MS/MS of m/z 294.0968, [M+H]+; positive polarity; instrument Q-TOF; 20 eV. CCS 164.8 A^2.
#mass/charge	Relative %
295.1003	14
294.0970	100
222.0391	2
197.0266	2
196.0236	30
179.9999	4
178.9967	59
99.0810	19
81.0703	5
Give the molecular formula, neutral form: C15H16FNO2S
Which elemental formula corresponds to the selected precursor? C15H17FNO2S+
Assigned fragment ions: 196.0236 C9H7FNOS+, 178.9967 C9H4FOS+, 99.0810 C6H11O+, 81.0703 C6H9+
Identify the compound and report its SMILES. CC(NC(=O)c1cc2c(F)cccc2s1)C1CCCO1
Compound: 4-fluoro-N-[1-(oxolan-2-yl)ethyl]-1-benzothiophene-2-carboxamide
